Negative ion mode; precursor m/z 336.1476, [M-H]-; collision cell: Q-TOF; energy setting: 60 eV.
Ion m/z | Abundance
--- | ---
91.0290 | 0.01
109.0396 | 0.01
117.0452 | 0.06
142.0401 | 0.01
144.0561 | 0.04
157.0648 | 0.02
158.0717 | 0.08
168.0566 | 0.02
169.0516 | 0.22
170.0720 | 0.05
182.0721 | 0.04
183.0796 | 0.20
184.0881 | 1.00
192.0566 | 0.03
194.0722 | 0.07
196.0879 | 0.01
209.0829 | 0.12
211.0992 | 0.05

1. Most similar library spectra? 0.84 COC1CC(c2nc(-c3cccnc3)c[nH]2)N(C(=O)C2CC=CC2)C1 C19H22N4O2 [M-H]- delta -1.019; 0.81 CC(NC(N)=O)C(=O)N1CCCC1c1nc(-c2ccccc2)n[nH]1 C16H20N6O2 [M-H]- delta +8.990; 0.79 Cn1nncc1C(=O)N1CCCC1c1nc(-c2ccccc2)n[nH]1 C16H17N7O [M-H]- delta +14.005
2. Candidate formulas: C9H21FN9O2P (+2.6 ppm), C18H19N5O2 (+3.0 ppm), C10H23F4N5OS (-3.2 ppm), C13H19F4N5O (+6.8 ppm), C11H24N5O5P (+10.0 ppm); 36 CHNOPSFCl formulas within 10 ppm
3. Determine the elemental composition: C18H19N5O2
4. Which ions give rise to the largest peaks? 209.0829 C12H9N4-; 184.0881 C11H10N3-; 169.0516 C9H5N4-
5. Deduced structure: COC1CC(c2nc(-c3cccnc3)c[nH]2)N(C(=O)c2ccc[nH]2)C1
